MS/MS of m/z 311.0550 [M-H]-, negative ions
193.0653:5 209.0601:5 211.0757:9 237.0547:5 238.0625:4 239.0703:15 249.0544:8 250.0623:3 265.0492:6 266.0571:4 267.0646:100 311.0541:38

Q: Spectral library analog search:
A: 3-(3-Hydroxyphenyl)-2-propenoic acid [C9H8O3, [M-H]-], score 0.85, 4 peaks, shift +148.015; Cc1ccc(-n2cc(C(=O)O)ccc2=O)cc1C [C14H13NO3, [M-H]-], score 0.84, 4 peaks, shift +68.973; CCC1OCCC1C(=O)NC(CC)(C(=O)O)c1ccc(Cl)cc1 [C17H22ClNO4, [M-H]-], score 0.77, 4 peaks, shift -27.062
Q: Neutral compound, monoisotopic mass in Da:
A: 312.0634
Q: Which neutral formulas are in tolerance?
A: C7H14Cl2N8O2 (+1.9 ppm), C17H12O6 (-3.6 ppm), C6H13F4N4O4P (+3.9 ppm); 38 CHNOPSFCl formulas within 5 ppm
Q: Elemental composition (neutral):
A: C17H12O6
Q: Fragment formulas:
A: 267.0646 C16H11O4-, 249.0544 C16H9O3-, 239.0703 C15H11O3-
Q: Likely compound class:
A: Naphthalenecarboxylic acids and derivatives
Q: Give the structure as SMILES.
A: O=C(O)c1cc(-c2ccc(O)c(O)c2)c2cc(O)c(O)cc2c1
Q: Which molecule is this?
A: KS IV
Q: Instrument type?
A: Orbitrap ID-X, MSn scans merged into one pseudo-MS2
Q: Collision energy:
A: merged NCE 20/40/45/60
